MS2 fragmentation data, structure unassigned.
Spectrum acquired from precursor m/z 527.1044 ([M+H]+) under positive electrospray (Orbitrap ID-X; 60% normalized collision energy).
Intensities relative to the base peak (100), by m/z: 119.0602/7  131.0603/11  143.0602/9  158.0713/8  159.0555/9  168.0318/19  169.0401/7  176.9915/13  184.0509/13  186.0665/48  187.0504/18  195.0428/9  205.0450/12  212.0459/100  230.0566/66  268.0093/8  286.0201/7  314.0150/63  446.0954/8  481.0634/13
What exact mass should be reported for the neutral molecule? 526.0968. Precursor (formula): C24H18ClF2N6O4+. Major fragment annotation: 212.0459 C11H6N3O2+, 186.0665 C10H8N3O+, 184.0509 C10H6N3O+. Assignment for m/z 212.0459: C11H6N3O2+. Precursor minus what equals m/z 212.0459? C13H12ClF2N3O2. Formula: C24H17ClF2N6O4. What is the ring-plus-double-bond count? 18. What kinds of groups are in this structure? ester, amide, benzene ring, furan, pyrazole, pyrimidine. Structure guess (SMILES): CCOC(=O)c1cnn(-c2ccccc2)c1NC(=O)c1cc2nc(-c3ccco3)cc(C(F)(F)Cl)n2n1. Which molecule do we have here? Mycro3.
